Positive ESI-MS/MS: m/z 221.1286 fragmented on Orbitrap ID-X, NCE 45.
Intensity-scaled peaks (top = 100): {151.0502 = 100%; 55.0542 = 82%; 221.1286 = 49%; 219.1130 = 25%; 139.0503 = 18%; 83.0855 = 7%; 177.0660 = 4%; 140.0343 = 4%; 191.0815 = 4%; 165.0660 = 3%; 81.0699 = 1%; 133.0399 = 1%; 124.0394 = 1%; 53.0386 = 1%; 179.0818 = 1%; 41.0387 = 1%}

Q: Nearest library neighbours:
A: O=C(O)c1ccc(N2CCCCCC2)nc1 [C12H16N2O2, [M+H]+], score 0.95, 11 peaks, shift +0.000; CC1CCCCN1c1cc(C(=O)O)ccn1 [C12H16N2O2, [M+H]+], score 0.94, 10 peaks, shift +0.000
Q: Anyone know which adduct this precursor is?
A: [M+H]+
Q: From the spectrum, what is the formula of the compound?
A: C12H16N2O2
Q: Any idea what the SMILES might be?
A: CC1CCCN(c2cc(C(=O)O)ccn2)C1
